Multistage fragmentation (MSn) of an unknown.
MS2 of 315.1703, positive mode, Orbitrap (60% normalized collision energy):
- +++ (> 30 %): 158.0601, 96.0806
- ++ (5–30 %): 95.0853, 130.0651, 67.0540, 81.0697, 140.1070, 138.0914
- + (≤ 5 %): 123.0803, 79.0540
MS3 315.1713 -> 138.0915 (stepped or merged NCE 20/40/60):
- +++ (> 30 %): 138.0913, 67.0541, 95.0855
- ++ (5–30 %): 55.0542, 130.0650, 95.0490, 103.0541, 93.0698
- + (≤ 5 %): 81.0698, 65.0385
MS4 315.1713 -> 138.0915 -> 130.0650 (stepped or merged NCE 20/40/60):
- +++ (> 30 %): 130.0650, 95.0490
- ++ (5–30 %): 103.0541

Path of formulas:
C18H23N2O3+ -(C10H11NO2)-> C8H12NO+
Q: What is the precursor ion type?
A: [M+H]+
Q: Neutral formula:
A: C18H22N2O3
Q: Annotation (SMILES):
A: Cc1[nH]c2ccccc2c1C(=O)N1CCCC(CCC(=O)O)C1
